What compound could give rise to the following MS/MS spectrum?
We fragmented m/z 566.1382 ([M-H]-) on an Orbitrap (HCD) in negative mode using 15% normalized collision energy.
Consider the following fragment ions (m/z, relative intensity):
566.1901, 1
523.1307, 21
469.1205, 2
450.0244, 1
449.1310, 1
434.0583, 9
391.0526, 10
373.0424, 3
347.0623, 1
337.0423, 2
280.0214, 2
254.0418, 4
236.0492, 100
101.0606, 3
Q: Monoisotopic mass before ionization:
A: 567.1458
Q: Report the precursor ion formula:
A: C23H28N5O8S2-
Q: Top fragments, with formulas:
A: 523.1307 C22H27N4O7S2-; 434.0583 C17H16N5O5S2-; 101.0606 C5H9O2-
Q: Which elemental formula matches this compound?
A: C23H29N5O8S2
Q: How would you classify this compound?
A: Lactams / Beta lactams
Q: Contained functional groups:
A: ester; amide; lactam; aniline nitrogen; carbamate; thioether; thiazole
Q: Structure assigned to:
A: Cefcapene pivoxil
Q: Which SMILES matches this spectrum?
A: O=C1C(NC(=O)C(=CCC)c2csc(N)n2)C2SCC(COC(N)=O)=C(C(=O)OCOC(=O)C(C)(C)C)N12
